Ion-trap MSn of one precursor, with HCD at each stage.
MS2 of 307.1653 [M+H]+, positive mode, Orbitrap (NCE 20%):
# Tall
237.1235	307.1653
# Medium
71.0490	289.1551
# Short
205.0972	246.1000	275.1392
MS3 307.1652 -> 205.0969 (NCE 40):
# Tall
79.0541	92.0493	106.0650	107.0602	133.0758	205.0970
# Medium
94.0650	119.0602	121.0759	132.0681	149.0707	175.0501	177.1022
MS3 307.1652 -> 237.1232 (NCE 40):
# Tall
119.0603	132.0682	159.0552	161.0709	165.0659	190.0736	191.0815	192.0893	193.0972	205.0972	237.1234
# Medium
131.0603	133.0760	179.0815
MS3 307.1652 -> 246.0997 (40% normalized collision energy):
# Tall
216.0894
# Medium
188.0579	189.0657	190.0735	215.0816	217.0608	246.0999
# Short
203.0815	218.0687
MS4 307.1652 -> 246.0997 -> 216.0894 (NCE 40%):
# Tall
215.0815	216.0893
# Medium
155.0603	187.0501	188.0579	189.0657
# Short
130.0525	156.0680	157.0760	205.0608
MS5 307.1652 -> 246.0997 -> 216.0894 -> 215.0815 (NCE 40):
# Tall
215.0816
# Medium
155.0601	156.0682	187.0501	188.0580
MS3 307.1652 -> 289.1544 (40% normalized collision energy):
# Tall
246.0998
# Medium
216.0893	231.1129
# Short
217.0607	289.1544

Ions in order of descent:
C16H23N2O4+ -(C5H10O2)-> C11H13N2O2+
C16H23N2O4+ -(C4H6O)-> C12H17N2O3+
C16H23N2O4+ -(C3H9O)-> C13H14N2O3+ -(CH2O)-> C12H12N2O2+ -(H)-> C12H11N2O2+
C16H23N2O4+ -(H2O)-> C16H21N2O3+
Q: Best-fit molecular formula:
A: C16H22N2O4
Q: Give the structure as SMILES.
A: CCCC(=O)Nc1cc(C(=O)OC)ccc1N1CCOCC1
